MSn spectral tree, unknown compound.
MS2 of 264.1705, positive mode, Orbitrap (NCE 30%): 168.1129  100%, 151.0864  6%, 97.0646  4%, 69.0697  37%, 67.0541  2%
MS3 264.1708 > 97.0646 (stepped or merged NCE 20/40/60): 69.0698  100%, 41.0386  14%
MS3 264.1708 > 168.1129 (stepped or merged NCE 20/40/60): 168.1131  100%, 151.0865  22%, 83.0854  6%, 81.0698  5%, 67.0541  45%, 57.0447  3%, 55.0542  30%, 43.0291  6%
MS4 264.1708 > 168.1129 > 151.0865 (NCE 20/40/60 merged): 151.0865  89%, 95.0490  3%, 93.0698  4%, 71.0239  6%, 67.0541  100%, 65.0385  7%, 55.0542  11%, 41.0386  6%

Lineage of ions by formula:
C14H22N3O2+ -(C8H13N3O)-> C6H9O+
C14H22N3O2+ -(C6H8O)-> C8H14N3O+ -(H3N)-> C8H11N2O+
Adduct	[M+H]+
Formula	C14H21N3O2
Smiles	O=C(Nc1nnc(CC2CCCC2)o1)C1CCCC1
